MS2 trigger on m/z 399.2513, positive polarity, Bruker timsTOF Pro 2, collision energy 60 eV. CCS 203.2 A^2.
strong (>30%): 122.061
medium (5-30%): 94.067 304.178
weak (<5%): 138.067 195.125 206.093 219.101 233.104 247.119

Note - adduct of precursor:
[M+H]+
So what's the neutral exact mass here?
398.2430
What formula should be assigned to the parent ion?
C21H31N6O2+
Formula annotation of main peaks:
304.178 C15H22N5O2+, 195.125 C9H15N4O+, 122.061 C7H8NO+, 94.067 C6H8N+
Propose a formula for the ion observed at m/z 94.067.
C6H8N+
Neutral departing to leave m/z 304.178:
C6H9N
Identify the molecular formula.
C21H30N6O2
RDBE:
10
Which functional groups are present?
amide, tertiary amine, aniline nitrogen, piperidine, piperazine
Molecular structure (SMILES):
Cc1ccc(C(=O)N2CCCC(n3ncc(N4CCN(C)CC4)cc3=O)C2)n1C
